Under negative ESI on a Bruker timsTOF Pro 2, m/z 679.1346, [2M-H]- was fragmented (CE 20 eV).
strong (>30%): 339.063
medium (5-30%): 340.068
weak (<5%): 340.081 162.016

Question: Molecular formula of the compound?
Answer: C12H15F3N2O4S
Question: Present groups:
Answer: carboxylic acid, sulfonamide, pyridine, trifluoromethyl
Question: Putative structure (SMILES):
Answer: CCC(C)N(CC(=O)O)S(=O)(=O)c1cnccc1C(F)(F)F
